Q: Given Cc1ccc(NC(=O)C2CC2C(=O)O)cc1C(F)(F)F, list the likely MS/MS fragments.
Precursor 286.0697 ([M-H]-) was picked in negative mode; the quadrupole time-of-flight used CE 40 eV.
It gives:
[134.0408, 0.04] | [154.0474, 0.07] | [160.0201, 0.02] | [174.0533, 1.00] | [200.0323, 0.02] |
[242.0815, 0.10]
Collision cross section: 168.9
